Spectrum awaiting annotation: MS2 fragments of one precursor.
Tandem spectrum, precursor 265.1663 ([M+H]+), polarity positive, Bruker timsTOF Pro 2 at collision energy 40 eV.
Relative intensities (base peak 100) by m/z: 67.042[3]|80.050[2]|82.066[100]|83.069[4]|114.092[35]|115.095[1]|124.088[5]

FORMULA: C13H20N4O2
NAME: (2S,4S)-N-(2-ethylpyrimidin-5-yl)-4-methoxy-1-methylpyrrolidine-2-carboxamide
SMILES: CCc1ncc(NC(=O)C2CC(OC)CN2C)cn1
